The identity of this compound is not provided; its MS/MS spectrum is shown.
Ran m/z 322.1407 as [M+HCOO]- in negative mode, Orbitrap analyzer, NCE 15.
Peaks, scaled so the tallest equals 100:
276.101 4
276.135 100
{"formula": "C14H19N3O3", "smiles": "C1NC(=O)CCC1C(=O)Nc1ccc(OCCN)cc1"}
